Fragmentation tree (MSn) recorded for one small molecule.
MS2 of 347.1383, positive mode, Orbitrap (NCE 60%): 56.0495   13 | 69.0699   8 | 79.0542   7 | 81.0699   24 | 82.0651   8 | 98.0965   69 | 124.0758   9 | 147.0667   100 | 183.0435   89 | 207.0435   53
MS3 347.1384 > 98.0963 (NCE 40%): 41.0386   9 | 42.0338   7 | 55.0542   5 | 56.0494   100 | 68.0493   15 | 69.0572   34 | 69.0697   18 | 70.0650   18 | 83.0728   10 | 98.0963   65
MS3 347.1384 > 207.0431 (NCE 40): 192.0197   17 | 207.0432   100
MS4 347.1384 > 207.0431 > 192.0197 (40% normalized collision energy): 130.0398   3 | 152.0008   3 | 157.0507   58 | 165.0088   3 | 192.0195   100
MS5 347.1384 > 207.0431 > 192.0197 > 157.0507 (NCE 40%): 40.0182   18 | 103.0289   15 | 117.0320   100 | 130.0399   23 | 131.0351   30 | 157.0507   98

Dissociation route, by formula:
C16H20ClN6O+ -(C10H8ClN5O)-> C6H12N+
C16H20ClN6O+ -(C7H12N2O)-> C9H8ClN4+ -(CH3)-> C8H5ClN4+ -(Cl)-> C8H5N4+
{"adduct": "[M+H]+", "formula": "C16H19ClN6O", "smiles": "CC1CCN(C(=O)CC#N)CC1N(C)c1nc(Cl)nc2[nH]ccc12"}
